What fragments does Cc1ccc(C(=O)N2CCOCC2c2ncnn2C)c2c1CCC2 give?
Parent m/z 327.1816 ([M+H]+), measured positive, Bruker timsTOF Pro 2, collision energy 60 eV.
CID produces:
[159.0811] 37 (C11H11O+)
[131.0860] 90 (C10H11+)
[129.0704] 26 (C10H9+)
[128.0630] 7 (C10H8+)
[116.0626] 71 (C9H8+)
[115.0550] 33 (C9H7+)
[105.0709] 3 (C8H9+)
[103.0554] 5 (C8H7+)
[91.0550] 100 (C7H7+)
